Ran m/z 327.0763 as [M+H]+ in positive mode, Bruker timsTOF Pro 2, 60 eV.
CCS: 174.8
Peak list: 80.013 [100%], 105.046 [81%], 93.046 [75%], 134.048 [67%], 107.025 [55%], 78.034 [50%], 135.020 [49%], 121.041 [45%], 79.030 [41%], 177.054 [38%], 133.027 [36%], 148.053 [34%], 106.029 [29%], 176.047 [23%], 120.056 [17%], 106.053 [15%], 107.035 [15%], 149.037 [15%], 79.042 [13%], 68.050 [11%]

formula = C12H14N4O5S
rdbe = 8
groups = alcohol; sulfonamide; pyridine; pyrimidine
smiles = Cn1c(=O)[nH]c(=O)c2cc(S(=O)(=O)N3CC(C)(O)C3)cnc21
